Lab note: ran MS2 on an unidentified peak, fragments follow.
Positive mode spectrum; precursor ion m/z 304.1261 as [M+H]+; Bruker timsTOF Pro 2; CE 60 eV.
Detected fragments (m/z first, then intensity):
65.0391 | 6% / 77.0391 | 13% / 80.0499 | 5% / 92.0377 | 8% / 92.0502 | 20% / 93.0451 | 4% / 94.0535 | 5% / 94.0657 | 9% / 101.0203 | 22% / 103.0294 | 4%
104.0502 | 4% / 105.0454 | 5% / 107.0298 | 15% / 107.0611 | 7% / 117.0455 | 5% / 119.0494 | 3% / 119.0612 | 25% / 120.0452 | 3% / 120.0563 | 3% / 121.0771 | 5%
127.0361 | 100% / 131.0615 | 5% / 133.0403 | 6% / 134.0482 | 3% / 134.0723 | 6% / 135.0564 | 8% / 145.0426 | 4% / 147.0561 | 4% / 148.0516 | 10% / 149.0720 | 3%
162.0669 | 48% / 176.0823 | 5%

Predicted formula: C16H15F2N3O. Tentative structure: CN(Cc1ccc(F)c(F)c1)C(=O)c1cncnc1C1CC1.
